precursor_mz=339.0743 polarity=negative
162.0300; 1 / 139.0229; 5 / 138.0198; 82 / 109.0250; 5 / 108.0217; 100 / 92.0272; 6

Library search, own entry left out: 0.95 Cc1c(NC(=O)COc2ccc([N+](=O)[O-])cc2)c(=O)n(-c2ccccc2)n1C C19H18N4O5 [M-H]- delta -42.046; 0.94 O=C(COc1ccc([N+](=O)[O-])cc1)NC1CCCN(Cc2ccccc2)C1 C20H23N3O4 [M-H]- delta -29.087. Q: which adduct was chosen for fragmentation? [M-H]-. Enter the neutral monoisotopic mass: 340.0808. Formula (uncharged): C16H12N4O5. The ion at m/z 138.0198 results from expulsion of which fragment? C10H7N3O2. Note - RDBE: 13. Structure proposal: O=C(COc1ccc([N+](=O)[O-])cc1)Nc1nonc1-c1ccccc1. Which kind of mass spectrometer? Bruker timsTOF Pro 2. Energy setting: 60 eV. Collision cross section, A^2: 174.2.
